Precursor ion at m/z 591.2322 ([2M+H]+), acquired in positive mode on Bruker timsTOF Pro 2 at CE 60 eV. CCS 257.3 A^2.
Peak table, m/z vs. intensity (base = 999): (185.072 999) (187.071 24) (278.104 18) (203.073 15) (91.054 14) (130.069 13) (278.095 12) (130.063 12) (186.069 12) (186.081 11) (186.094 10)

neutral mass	295.1121
formula	C17H14FN3O
rdbe	12
groups	amide; benzene ring; pyrazole; aryl fluoride
name	N-(2-fluorophenyl)-3-(4-methylphenyl)-1H-pyrazole-5-carboxamide
smiles	Cc1ccc(-c2cc(C(=O)Nc3ccccc3F)[nH]n2)cc1
